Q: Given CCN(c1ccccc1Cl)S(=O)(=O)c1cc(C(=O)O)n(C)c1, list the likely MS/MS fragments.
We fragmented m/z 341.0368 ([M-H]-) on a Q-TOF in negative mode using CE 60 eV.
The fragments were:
- DOMINANT, 30-100%: 79.0424 [C5H5N-], 78.0350 [C5H4N-], 63.9620 [O2S-]
- INTERMEDIATE, 5-30%: 167.0611, 154.0423 [C8H9ClN-], 143.0045, 141.9965 [C5H4NO2S-], 127.0299, 115.0302, 96.9983, 94.0290 [C5H4NO-], 64.0202 [C4H2N-]
- MINOR, 0-5%: 269.0094, 181.0778, 141.0453, 123.0337
Ion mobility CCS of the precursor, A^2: 245.5
